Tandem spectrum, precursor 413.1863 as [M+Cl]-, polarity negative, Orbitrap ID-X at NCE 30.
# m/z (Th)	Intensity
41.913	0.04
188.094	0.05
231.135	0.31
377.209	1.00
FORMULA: C21H26N6O
SMILES: Cc1nc(NCCNC(=O)CCCc2ccccc2)cc(-n2ccnc2C)n1
